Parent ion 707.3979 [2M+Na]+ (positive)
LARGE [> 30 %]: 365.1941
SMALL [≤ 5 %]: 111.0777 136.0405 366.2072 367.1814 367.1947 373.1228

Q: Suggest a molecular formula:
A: C19H26N4O2
Q: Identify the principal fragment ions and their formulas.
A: 365.1941 C19H26N4NaO2+
Q: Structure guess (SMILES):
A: Cc1ccc(N2CCCC2)c(C(=O)N2CCC3C(C2)NC(=O)N3C)c1
Q: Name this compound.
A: (3aR,7aS)-1-methyl-5-[5-methyl-2-(pyrrolidin-1-yl)benzoyl]-octahydro-1H-imidazo[4,5-c]pyridin-2-one
Q: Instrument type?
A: Bruker timsTOF Pro 2
Q: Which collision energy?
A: 40 eV
Q: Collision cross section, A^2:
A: 261.9
